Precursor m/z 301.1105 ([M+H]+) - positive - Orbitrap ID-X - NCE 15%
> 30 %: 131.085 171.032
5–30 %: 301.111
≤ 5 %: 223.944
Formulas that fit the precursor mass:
C9H19Cl2FN6 (0.0 ppm), C17H17ClN2O (+0.9 ppm), C12H22F2O2S2 (+1.0 ppm); 20 CHNOPSFCl formulas within 5 ppm
Molecular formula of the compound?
C17H17ClN2O
SMILES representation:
O=C(Nc1ccc(Cl)cc1)NC1CCCc2ccccc21
